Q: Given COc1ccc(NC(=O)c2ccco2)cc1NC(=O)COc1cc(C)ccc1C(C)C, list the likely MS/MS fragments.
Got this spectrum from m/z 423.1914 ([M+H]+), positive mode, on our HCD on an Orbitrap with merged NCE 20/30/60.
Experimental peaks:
Ion m/z   Height
-------------------
91.054    6
93.070    4
95.012    10
105.070   16
121.065   6
123.080   4
134.047   3
135.080   27
137.071   4
162.042   12
163.112   19
177.066   100
184.063   3
202.074   9
217.097   19
230.069   7
233.092   21
245.092   56
381.144   22
423.191   13
